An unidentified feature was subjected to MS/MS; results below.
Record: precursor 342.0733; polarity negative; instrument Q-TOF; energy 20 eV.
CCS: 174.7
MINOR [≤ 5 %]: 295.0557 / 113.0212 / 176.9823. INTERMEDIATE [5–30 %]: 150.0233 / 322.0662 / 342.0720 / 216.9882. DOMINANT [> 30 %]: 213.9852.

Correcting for [M-H]-, the parent compound comes out at 342.0733 + 1.0073 = 343.0806 Da.
The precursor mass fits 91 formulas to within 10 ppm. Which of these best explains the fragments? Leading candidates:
C14H15F2N3O3S +1.0 ppm, 100%
C11H20Cl2FN5S +1.5 ppm, 100%
C10H14FN9S2 +2.4 ppm, 100%
C9H16ClF2N7OS +3.5 ppm, 100%
On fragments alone C14H15F2N3O3S and C10H14FN9S2 are a draw. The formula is C14H15F2N3O3S (+1.0 ppm, RDBE 8).
Main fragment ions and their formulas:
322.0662 C14H13FN3O3S-, loss of hydrogen fluoride (FH)
295.0557 C13H12FN2O3S-, loss of CH2FN
Confirmed: O=S(=O)(Nc1nnc(CC2CCCC2)o1)c1c(F)cccc1F (C14H15F2N3O3S).
